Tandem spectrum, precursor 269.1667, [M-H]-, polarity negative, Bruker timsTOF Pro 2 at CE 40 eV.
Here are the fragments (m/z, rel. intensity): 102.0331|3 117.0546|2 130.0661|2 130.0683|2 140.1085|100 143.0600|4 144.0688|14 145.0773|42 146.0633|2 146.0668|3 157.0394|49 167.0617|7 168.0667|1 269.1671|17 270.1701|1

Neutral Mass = 270.1732
Precursor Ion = C17H21N2O-
Fragments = 167.0617 C11H7N2-, 157.0394 C9H5N2O-, 145.0773 C9H9N2-, 144.0688 C9H8N2-, 143.0600 C9H7N2-, 140.1085 C8H14NO-
Formula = C17H22N2O
Rdbe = 8
Groups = amide, benzene ring, indole
Smiles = C1CCC(C)(CC(=O)Nc2c(C)[nH]c3ccccc23)C1
